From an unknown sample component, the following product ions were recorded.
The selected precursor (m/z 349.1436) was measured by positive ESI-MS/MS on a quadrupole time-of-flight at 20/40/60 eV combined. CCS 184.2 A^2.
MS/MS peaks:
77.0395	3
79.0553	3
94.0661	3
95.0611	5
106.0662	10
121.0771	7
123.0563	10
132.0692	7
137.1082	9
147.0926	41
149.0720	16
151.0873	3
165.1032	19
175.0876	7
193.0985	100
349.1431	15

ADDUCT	[M+H]+
FORMULA	C17H21ClN4O2
GROUPS	amide; pyridine; pyrazole; aryl chloride
SMILES	C1COCCC1c1nn(C)cc1C(=O)NC(C)c1ccc(Cl)cn1
